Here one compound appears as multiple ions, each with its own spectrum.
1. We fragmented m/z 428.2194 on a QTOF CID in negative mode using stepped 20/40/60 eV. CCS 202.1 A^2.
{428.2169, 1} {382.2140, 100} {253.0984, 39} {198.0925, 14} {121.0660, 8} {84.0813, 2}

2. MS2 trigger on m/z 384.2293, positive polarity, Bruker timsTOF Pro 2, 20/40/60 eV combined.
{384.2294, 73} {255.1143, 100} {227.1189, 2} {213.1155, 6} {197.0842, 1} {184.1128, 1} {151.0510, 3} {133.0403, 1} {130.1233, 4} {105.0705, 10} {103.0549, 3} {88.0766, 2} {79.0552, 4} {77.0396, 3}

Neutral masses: 383.2212 from 428.2194 as [M+HCOO]-; 383.2220 from 384.2293 as [M+H]+.
Q: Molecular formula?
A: C22H29N3O3
Q: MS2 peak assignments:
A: from the [M+H]+ precursor, 255.1143 C15H15N2O2+; 213.1155 C14H15NO+; 130.1233 C7H16NO+; 105.0705 C8H9+; 79.0552 C6H7+
Q: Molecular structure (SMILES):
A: Cc1cccc(Oc2cc(CNC(=O)N3CCC(C)OC(C)C3)ccn2)c1C
